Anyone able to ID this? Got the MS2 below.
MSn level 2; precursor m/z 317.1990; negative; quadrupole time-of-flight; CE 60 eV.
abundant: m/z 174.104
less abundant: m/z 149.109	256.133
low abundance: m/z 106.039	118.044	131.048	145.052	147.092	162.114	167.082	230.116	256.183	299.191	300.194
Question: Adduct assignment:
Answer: [M-H]-
Question: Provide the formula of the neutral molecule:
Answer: C17H26N4O2
Question: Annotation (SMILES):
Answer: NC(=O)C1(NC(=O)c2cc(C3CCCCC3)n[nH]2)CCCCC1
Question: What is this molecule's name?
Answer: N-(1-carbamoylcyclohexyl)-3-cyclohexyl-1H-pyrazole-5-carboxamide
